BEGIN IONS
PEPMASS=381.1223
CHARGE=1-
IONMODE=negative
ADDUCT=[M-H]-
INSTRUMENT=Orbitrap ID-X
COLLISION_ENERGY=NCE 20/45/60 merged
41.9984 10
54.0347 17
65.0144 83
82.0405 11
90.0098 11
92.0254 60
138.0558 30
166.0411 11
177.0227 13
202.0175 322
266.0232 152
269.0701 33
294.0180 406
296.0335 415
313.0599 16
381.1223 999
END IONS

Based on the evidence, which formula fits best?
C19H19ClN6O
Canonical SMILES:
CC(CN(C)C)Oc1nc(Nc2cc3cccc(Cl)c3cn2)cnc1C#N
